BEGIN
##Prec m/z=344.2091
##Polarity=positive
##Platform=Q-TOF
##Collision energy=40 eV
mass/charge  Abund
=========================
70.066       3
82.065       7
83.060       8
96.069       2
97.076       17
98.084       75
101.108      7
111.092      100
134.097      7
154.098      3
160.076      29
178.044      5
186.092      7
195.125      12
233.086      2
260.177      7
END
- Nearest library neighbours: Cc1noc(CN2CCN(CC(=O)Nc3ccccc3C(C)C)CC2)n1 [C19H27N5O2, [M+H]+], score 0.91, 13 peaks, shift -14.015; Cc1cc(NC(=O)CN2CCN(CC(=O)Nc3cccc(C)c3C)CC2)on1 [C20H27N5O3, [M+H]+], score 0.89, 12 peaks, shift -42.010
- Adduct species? [M+H]+
- What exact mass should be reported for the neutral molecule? 343.2008
- Formula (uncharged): C18H25N5O2
- Substructures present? amide; tertiary amine; benzene ring; piperazine
- Proposed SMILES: Cc1noc(CN2CCN(CC(=O)Nc3cccc(C)c3C)CC2)n1
- Which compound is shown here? N-(2,3-dimethylphenyl)-2-{4-[(3-methyl-1,2,4-oxadiazol-5-yl)methyl]piperazin-1-yl}acetamide
